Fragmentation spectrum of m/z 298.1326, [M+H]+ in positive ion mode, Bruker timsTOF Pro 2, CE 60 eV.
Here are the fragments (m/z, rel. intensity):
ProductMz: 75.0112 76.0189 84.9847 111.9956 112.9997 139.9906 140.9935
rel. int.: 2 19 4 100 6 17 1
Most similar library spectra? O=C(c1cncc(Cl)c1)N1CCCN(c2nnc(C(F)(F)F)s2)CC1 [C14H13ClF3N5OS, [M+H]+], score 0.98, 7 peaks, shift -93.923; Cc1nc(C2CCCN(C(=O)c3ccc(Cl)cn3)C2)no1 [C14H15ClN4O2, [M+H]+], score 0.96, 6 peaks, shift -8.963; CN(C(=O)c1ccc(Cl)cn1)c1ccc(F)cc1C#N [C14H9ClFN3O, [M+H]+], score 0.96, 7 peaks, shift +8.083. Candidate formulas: C10H21FN3O4P (-0.2 ppm), C10H13F2N9 (-2.9 ppm), C14H20ClN3O2 (+3.1 ppm); 28 CHNOPSFCl formulas within 10 ppm. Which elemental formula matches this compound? C14H20ClN3O2. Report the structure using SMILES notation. CC1CN(C(=O)c2cncc(Cl)c2)CC(C)N1CCO.
